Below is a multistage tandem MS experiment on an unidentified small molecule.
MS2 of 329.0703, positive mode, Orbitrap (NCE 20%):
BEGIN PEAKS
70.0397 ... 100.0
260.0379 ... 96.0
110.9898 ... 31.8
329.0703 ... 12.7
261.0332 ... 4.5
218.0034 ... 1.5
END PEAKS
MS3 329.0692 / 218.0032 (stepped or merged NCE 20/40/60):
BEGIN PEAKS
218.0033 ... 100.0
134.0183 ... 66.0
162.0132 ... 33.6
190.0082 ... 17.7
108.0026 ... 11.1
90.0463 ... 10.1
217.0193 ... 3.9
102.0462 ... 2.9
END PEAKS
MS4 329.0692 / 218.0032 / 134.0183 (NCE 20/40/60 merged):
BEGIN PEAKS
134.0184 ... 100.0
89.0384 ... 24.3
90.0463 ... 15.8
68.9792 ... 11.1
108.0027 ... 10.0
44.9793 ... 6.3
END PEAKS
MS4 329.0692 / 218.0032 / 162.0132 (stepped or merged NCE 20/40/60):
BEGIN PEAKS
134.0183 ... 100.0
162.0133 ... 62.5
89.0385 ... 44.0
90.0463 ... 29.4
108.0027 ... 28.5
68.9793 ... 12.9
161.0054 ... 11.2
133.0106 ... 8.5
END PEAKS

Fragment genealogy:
C15H13N4O3S+, minus C4H7N4 gives C11H6O3S+, minus C2O2 gives C9H6OS+
Q: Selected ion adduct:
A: [M+H]+
Q: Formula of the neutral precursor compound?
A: C15H12N4O3S
Q: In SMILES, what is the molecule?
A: COc1cc(C=Nn2cnnc2)ccc1OC(=O)c1cccs1
